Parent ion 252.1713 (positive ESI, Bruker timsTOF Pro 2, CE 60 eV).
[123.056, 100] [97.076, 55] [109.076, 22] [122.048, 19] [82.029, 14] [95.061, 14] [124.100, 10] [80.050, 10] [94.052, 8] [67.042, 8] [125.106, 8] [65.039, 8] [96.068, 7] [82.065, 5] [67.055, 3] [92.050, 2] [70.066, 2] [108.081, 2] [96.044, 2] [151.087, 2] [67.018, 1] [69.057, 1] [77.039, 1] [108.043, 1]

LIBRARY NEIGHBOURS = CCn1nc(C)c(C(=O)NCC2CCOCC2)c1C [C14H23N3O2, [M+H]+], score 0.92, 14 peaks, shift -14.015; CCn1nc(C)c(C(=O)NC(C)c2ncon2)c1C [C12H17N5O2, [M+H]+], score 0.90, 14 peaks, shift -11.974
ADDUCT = [M+H]+
NEUTRAL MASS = 251.1634
FORMULA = C13H21N3O2
PRECURSOR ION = C13H22N3O2+
SMILES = CCn1nc(C)c(C(=O)NCC2CCCO2)c1C
